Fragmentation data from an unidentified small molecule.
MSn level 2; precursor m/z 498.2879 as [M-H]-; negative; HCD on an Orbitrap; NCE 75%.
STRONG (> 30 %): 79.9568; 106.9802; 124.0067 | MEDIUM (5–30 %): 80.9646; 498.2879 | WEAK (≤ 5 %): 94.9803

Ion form [M-H]-; neutral M computed as 498.2879 + 1.0073 = 499.2952.
Neutral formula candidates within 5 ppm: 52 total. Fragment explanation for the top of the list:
C19H42FN7O5S -0.1 ppm, 100%
C20H46N5O5PS -1.1 ppm, 100%
C21H46ClN5O4S -1.5 ppm, 100%
C22H41N7O4S +2.2 ppm, 100%
C26H45NO6S -3.2 ppm, 100%
Fragment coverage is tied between C26H45NO6S and C22H41N7O4S; the assignment is C26H45NO6S (-3.2 ppm, RDBE 5).
Taking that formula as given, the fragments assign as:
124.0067 C2H6NO3S-, loss of C24H38O3; taurine
106.9802 C2H3O3S-, loss of C24H41NO3
94.9803 CH3O3S-, loss of C25H41NO3
80.9646 HO3S-, loss of C26H43NO3
79.9568 O3S-, loss of C26H44NO3; SO3 radical anion
What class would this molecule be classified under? Steroids and steroid derivatives / Bile acids, alcohols and derivatives
It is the C26H45NO6S compound drawn as CC(CCC(=O)NCCS(=O)(=O)O)C1CCC2C3C(O)CC4CC(O)CCC4(C)C3CCC12C.
